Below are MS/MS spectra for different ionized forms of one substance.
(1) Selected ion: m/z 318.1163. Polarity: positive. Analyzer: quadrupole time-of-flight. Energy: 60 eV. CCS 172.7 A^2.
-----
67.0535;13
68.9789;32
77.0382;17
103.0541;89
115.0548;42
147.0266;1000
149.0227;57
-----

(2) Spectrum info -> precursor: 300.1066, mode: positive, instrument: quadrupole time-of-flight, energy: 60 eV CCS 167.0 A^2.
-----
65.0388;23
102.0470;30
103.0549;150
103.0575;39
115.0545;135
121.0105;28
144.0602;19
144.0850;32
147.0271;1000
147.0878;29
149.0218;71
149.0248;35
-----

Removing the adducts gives 317.1090 from 318.1163 as [M+H]+; 317.1099 from 300.1066 as [M+H-H2O]+.
Formula: C17H19NO3S
Fragments: from the [M+H]+ precursor, 149.0227 C8H5O3+, 147.0266 C9H7S+
Smiles: CN(Cc1csc2ccccc12)C(=O)C1CCC(C(=O)O)C1
Name: rac-(1R,3S)-3-{[(1-benzothiophen-3-yl)methyl](methyl)carbamoyl}cyclopentane-1-carboxylic acid
